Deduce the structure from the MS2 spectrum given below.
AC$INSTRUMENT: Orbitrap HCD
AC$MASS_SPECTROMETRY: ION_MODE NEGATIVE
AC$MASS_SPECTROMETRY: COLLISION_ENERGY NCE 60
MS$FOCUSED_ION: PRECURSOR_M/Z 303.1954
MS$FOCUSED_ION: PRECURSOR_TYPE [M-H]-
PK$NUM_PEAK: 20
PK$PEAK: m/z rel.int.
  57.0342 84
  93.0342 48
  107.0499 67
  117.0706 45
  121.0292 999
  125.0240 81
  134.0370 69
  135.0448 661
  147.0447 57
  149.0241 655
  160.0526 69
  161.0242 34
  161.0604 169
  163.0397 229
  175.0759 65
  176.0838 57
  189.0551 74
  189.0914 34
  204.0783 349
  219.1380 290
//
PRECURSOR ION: C19H27O3-
FRAGMENTS: 219.1380 C14H19O2-, 204.0783 C12H12O3-, 189.0551 C11H9O3-, 163.0397 C9H7O3-, 161.0604 C10H9O2-, 149.0241 C8H5O3-, 135.0448 C8H7O2-, 121.0292 C7H5O2-
FORMULA: C19H28O3
RDBE: 6
SMILES: CCCCCCCc1c(O)cc(CC=C(C)C)c(O)c1C=O
NAME: Flavoglaucin
